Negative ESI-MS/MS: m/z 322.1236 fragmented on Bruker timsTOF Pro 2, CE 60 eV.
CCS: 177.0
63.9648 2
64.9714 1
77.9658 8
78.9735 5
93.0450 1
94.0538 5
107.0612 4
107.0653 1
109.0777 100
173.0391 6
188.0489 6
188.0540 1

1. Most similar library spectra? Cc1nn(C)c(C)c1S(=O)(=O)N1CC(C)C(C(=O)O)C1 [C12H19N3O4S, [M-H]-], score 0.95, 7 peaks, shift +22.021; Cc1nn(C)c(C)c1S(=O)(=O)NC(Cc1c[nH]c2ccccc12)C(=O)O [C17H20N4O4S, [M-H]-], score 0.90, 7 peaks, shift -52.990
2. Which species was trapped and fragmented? [M-H]-
3. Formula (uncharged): C15H21N3O3S
4. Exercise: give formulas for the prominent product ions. 188.0489 C6H10N3O2S-; 109.0777 C6H9N2-; 77.9658 NO2S-
5. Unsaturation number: 7
6. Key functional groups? alcohol, sulfonamide, benzene ring, pyrazole
7. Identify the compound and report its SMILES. Cc1nn(C)c(C)c1S(=O)(=O)NCC(O)Cc1ccccc1
